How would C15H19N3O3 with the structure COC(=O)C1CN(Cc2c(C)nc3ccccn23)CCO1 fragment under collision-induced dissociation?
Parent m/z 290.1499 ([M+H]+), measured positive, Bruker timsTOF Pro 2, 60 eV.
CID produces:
    133.0764 -- 100 "C8H9N2+"
    145.0764 -- 32 "C9H9N2+"
    78.0345 -- 23 "C5H4N+"
    118.0536 -- 13 "C7H6N2+"
    131.0609 -- 10 "C8H7N2+"
    98.0607 -- 7 "C5H8NO+"
    132.0684 -- 7 "C8H8N2+"
